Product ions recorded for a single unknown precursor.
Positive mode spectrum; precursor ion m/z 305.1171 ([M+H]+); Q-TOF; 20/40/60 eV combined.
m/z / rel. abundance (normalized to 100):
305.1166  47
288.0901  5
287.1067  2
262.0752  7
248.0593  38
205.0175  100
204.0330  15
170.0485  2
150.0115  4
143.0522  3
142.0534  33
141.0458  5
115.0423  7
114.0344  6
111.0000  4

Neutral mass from [M+H]+: 305.1171 - 1.0073 = 304.1098 Da.
Elemental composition C15H17ClN4O (+2.4 ppm, RDBE 9), picked from 52 formulas within 10 ppm.
Fragment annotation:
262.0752 C13H13ClN3O+, loss of C2H5N
248.0593 C12H11ClN3O+, loss of C3H7N
205.0175 C10H6ClN2O+, loss of C5H12N2
204.0330 C10H7ClN3+, loss of C5H11NO
142.0534 C9H6N2+, loss of C6H12ClN2O
Each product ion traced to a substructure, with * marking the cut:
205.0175 *C(=O)c1ccn(-c2cccc(Cl)c2)n1
142.0534 *c1cccc(-n2ccc(*)n2)c1
Solution: 1-[1-(3-chlorophenyl)-1H-pyrazole-3-carbonyl]-3-methylpiperazine (C15H17ClN4O), SMILES CC1CN(C(=O)c2ccn(-c3cccc(Cl)c3)n2)CCN1.
